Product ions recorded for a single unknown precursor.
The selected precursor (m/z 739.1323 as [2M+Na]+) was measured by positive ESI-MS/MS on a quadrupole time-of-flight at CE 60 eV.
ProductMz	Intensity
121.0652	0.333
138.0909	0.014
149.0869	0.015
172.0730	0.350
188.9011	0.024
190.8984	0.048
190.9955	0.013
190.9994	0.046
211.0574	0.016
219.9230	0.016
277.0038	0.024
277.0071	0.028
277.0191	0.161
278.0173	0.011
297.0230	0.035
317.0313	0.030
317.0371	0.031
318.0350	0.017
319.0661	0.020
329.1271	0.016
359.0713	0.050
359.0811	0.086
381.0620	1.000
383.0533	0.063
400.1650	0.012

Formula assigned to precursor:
C28H26F6N8NaO4S2+
Major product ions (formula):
277.0191 C11H6FN4O2S+
What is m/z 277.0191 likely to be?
C11H6FN4O2S+
Suggest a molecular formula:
C14H13F3N4O2S
Determine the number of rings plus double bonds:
9
Substructures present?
nitrile, sulfonamide, benzene ring, pyrazole, trifluoromethyl
Any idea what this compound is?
N-[4-cyano-1-(propan-2-yl)-1H-pyrazol-3-yl]-2-(trifluoromethyl)benzene-1-sulfonamide
2D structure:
CC(C)n1cc(C#N)c(NS(=O)(=O)c2ccccc2C(F)(F)F)n1
